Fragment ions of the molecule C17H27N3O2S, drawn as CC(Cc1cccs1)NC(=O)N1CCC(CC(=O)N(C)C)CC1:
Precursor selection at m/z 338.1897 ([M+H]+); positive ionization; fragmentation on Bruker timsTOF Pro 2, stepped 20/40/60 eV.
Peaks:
picco 338.190: 18
picco 240.171: 8
picco 214.156: 5
picco 197.129: 100
picco 171.150: 21
picco 154.123: 23
picco 126.092: 35
picco 125.043: 4
picco 97.011: 5
picco 83.049: 4
picco 82.065: 24
picco 72.045: 45
CCS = 175.6
